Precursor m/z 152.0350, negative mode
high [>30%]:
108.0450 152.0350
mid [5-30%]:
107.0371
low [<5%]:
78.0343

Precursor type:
[M-H]-
Proposed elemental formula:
C7H7NO3
Class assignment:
Benzenoids > Benzene and substituted derivatives > Benzoic acids and derivatives
Assigned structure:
Nc1ccc(O)c(C(=O)O)c1
State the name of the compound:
5-Aminosalicylic acid
Which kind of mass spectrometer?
Orbitrap ID-X
Which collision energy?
stepped or merged NCE 20/30/60
